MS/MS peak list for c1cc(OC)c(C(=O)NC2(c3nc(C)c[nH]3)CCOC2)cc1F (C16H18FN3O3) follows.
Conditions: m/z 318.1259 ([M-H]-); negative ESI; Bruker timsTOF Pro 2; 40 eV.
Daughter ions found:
high (over 30%):
121.077, 149.072
mid (5 to 30%):
95.030, 118.041, 120.069, 147.056
low (up to 5%):
119.061, 120.057, 168.046
CCS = 176.2
